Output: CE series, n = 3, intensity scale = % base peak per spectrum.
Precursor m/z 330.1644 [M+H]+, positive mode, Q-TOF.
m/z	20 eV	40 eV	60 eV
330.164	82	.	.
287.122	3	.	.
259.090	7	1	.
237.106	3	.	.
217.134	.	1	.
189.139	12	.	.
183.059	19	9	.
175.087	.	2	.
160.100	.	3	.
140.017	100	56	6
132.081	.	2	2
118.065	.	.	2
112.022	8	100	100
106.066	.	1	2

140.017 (C6H6NOS+) dominates at low energy and 112.022 (C5H6NS+) at high energy.
Which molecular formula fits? C18H23N3OS. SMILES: s1c(C(=O)N2CCN(c3ccccc3)CC2CC)cnc1CC.
